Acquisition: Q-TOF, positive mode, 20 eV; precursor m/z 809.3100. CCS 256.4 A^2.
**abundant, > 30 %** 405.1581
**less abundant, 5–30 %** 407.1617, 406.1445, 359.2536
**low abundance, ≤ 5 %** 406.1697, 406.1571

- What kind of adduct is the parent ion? [2M+H]+
- Predicted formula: C19H24N4O4S
